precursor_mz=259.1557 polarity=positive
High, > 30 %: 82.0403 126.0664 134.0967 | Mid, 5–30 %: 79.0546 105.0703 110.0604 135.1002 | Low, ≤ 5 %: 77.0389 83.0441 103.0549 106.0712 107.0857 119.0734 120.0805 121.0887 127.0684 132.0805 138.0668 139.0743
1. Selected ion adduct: [M+H]+
2. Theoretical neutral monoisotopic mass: 258.1481
3. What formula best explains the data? C14H18N4O
4. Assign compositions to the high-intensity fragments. 134.0967 C9H12N+, 126.0664 C5H8N3O+, 82.0403 C3H4N3+
5. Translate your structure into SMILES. Cc1cccc(C)c1NCc1nnc2n1CCOC2
6. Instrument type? Bruker timsTOF Pro 2
7. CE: 40 eV
8. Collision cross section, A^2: 159.4
